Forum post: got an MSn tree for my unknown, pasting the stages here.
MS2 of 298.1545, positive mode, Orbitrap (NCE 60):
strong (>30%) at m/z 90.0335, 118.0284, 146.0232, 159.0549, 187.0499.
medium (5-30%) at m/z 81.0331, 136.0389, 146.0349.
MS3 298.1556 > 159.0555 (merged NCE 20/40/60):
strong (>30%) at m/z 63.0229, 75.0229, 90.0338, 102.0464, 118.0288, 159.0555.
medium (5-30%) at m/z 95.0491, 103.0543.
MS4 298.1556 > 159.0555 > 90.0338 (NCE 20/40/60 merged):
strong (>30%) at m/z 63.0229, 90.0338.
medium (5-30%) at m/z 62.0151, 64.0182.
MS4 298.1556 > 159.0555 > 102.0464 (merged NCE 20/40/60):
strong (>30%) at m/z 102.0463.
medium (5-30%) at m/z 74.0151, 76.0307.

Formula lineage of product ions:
C17H20N3O2+ -(C8H13NO)-> C9H7N2O+ -(C3H3NO)-> C6H4N+
So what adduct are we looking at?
[M+H]+
Which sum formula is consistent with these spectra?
C17H19N3O2
What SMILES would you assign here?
Cc1nnc(-c2ccc(C(=O)N3CCC(C4CC4)C3)cc2)o1
